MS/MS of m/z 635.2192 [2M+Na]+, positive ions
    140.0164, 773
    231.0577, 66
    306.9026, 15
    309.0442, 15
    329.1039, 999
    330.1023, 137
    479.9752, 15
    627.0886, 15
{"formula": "C14H18N4O2S", "fragments": "140.0164 C6H6NOS+", "name": "1-[2-(5-ethyl-1,2,4-oxadiazol-3-yl)pyrrolidin-1-yl]-3-(1,3-thiazol-4-yl)propan-1-one", "smiles": "CCc1nc(C2CCCN2C(=O)CCc2cscn2)no1", "instrument": "Bruker timsTOF Pro 2", "collision_energy": "60 eV", "ccs": "234.2"}
